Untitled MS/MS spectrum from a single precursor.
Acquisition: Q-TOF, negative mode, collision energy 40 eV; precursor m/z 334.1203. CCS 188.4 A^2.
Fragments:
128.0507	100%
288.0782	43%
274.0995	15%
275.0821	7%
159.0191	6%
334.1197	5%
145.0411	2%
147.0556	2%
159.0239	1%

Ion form [M-H]-; neutral M computed as 334.1203 + 1.0073 = 335.1276.
58 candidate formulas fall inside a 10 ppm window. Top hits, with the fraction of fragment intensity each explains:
C10H19FN7O3P +1.4 ppm, 100%
C19H17N3O3 +1.7 ppm, 100%
C9H15F2N9O3 +2.9 ppm, 100%
C9H18FN9O2S -3.7 ppm, 100%
C12H14FN9O2 +6.3 ppm, 100%
Result: C19H17N3O3 (+1.7 ppm, RDBE 13). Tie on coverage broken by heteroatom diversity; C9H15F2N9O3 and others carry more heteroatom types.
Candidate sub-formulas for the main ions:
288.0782 C17H10N3O2-, loss of C2H6O
275.0821 C17H11N2O2-, loss of C2H5NO
274.0995 C17H12N3O-, loss of C2H4O2
128.0507 C9H6N-, loss of C10H10N2O3
Fragment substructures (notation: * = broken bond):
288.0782 *C(=O)N(*)c1ccc(NC(=O)c2cccc3ncccc23)cc1
274.0995 *N(C)c1ccc(NC(=O)c2cccc3ncccc23)cc1
128.0507 *c1cccc2ncccc12
We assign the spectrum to methyl N-methyl-N-[4-(quinoline-5-amido)phenyl]carbamate, formula C19H17N3O3, SMILES COC(=O)N(C)c1ccc(NC(=O)c2cccc3ncccc23)cc1.
